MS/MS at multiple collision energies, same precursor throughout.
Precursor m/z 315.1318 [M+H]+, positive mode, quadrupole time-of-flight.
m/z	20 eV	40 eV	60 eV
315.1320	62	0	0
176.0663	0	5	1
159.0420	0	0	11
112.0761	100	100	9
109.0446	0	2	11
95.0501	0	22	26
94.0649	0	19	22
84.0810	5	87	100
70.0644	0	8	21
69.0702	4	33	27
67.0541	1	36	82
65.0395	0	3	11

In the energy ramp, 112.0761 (C6H10NO+) starts as the base peak and 84.0810 (C5H10N+) ends as it.
{"fragments": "159.0420 C8H6F3+; 112.0761 C6H10NO+; 94.0649 C6H8N+; 84.0810 C5H10N+; 70.0644 C4H8N+; 69.0702 C5H9+; 67.0541 C5H7+", "formula": "C15H17F3N2O2", "smiles": "Cc1c(NC(=O)C2CCCCC(=O)N2)cccc1C(F)(F)F"}
